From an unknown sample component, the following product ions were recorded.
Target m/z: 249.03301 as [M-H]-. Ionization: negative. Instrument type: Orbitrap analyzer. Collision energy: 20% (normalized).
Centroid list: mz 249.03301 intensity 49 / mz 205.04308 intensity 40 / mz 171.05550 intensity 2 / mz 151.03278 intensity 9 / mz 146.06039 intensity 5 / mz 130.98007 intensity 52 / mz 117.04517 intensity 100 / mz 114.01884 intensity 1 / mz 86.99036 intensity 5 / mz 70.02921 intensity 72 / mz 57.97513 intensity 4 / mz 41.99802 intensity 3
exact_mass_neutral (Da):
250.0412
Parent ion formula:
C11H9N2O3S-
Mass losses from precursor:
CO2 (carbon dioxide) to 205.04308
Key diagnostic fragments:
41.99802 = cyanate
What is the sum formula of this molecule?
C11H10N2O3S
What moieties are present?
carboxylic acid; aniline nitrogen; thioether; benzene ring
Candidate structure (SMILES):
c1ccccc1NC1=NC(=O)C(CC(=O)O)S1
